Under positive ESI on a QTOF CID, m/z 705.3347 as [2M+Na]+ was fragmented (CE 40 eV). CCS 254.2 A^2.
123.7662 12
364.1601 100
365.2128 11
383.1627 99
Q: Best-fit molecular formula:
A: C19H23N3O3
